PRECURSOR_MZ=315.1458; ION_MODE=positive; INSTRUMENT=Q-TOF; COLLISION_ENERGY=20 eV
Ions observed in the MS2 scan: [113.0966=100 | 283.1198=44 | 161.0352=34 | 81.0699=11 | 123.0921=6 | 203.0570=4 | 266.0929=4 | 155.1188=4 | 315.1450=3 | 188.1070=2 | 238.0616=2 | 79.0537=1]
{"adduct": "[M+H]+", "formula": "C16H18N4O3", "smiles": "COC1(c2noc(-c3cccc4[nH]c(=O)[nH]c34)n2)CCCCC1"}
